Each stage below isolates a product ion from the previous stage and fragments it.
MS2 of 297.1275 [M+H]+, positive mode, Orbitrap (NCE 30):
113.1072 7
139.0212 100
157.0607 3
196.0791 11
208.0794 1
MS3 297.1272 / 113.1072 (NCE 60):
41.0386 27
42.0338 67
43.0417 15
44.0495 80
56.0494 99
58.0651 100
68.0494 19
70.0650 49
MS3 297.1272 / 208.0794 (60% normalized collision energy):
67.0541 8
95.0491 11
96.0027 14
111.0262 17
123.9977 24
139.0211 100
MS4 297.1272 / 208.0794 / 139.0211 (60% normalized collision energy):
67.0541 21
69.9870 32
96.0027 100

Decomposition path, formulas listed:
C14H21N2O3S+, minus C8H8O3S gives C6H13N2+
C14H21N2O3S+, minus C3H7NO2 gives C11H14NOS+, minus C4H7N gives C7H7OS+
- Identify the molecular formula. C14H20N2O3S
- Output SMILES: CCc1ccc(C(=O)N2CCCN(CC(=O)O)CC2)s1
